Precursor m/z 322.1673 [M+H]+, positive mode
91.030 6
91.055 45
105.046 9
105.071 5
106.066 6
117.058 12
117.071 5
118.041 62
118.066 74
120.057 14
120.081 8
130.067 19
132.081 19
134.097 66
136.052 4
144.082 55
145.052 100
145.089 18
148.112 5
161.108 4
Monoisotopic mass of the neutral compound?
321.1590
Anyone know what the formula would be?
C18H19N5O
Characteristic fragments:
91.055 = benzyl/tropylium
Sum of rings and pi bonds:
12
In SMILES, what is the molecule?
CC1CN(C)c2ccccc2CN1C(=O)c1nccn2ccnc12
MS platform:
Bruker timsTOF Pro 2
Collision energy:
60 eV
Collision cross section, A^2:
172.6
